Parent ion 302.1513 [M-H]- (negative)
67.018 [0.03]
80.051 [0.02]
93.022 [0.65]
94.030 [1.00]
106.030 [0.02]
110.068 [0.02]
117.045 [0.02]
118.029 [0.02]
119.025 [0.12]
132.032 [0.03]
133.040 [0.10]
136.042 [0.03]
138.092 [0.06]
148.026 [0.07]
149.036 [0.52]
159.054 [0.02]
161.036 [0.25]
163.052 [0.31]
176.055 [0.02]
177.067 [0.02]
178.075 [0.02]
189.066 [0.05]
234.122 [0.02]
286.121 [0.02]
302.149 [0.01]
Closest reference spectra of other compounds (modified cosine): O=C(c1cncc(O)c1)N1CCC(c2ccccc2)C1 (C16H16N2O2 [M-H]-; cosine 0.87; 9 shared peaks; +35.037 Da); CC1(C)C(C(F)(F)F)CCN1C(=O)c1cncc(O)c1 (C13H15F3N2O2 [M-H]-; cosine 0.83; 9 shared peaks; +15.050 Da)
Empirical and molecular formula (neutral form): C16H21N3O3
Any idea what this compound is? 5-(4-cyclopropanecarbonyl-2,2-dimethylpiperazine-1-carbonyl)pyridin-3-ol
Propose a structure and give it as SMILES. CC1(C)CN(C(=O)C2CC2)CCN1C(=O)c1cncc(O)c1
Instrument: Bruker timsTOF Pro 2
Collision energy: 60 eV
CCS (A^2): 180.5
